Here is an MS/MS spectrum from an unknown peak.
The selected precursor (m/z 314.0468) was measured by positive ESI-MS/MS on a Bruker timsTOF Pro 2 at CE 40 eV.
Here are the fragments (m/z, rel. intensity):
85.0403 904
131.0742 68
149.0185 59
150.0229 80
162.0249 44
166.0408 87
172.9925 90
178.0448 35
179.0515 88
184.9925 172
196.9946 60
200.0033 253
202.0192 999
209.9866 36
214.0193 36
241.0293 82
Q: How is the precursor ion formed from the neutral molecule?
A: [M+H]+
Q: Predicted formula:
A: C13H13Cl2N3O2
Q: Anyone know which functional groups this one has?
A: amide; urea; benzene ring; aryl chloride
Q: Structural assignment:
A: O=C1NCC(C(=O)N2CCc3c(ccc(Cl)c3Cl)C2)N1
